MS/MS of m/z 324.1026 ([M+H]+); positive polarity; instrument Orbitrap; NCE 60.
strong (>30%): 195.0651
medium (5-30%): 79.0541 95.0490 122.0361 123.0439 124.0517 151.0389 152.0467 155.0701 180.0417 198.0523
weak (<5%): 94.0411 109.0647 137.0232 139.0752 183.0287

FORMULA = C14H17N3O4S
SMILES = C(=O)(Nc1nnc(CC)s1)c1cc(OC)c(OC)cc1OC
